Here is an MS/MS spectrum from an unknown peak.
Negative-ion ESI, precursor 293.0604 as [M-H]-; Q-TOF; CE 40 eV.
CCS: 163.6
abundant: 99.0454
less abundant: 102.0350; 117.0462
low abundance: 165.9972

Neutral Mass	294.0674
Precursor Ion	C13H13N2O4S-
Fragments	102.0350 C7H4N-; 99.0454 C5H7O2-
Formula	C13H14N2O4S
Rdbe	8
Groups	carboxylic acid; nitrile; sulfonamide; benzene ring
Smiles	CC1(C)CN(S(=O)(=O)c2ccccc2C#N)C1C(=O)O
